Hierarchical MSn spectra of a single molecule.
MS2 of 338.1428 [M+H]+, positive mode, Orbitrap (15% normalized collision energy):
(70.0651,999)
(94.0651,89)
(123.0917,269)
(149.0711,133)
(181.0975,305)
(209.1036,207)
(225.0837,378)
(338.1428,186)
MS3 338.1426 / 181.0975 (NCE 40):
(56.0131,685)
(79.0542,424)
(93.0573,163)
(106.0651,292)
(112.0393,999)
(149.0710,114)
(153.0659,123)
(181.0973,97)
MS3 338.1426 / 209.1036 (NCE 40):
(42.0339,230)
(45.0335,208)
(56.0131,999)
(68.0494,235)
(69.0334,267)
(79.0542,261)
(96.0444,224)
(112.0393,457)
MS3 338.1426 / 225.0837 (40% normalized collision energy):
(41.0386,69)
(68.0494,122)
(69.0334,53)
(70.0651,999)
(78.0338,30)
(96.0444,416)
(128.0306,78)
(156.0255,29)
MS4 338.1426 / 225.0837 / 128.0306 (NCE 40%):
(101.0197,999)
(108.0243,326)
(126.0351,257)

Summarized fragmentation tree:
C15H18F2N5O2+, minus C6H5F2N gives C9H13N4O2+
C15H18F2N5O2+, minus C4H7N3O gives C11H11F2N2O+, minus C5H7NO gives C6H4F2N+
1. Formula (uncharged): C15H17F2N5O2
2. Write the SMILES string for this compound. C1CN(C(=O)Nc2c(F)cccc2F)CC1n1cc(COC)nn1
